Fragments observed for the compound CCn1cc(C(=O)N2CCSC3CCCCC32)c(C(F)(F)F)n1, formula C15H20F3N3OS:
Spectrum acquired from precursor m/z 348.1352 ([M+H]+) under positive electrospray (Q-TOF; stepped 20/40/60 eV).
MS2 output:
**High** 191.043 / 163.012
**Mid** 348.136 / 266.058 / 143.006 / 234.085 / 328.129 / 87.004
**Low** 148.051 / 268.069 / 246.051 / 218.020
Collision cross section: 174.5
